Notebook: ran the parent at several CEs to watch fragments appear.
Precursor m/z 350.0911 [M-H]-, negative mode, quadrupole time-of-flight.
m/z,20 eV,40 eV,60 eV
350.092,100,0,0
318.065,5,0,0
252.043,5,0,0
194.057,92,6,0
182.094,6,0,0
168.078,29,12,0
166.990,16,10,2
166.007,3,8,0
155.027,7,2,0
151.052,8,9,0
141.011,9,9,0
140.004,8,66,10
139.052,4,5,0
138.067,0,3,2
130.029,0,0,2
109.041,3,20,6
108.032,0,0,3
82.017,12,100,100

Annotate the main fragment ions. 194.057 C8H8N3O3-, 168.078 C7H10N3O2-, 166.990 C8H4ClO2-, 109.041 C5H5N2O-
Which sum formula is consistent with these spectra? C16H18ClN3O4
Structure, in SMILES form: c1[nH]ncc1OC1COCC1NC(=O)Cc1c(Cl)cccc1OC
